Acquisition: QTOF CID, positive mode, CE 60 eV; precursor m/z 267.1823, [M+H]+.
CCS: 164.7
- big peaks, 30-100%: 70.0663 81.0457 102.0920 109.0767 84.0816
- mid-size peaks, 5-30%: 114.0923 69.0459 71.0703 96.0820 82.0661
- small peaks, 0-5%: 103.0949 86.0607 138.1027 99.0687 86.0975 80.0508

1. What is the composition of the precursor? C13H23N4O2+
2. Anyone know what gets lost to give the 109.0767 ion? C7H14N2O2
3. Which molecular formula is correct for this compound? C13H22N4O2
4. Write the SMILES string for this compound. CC(Cn1cccn1)NCC(=O)N1CCOC(C)C1
5. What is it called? 1-(2-methylmorpholin-4-yl)-2-{[1-(1H-pyrazol-1-yl)propan-2-yl]amino}ethan-1-one
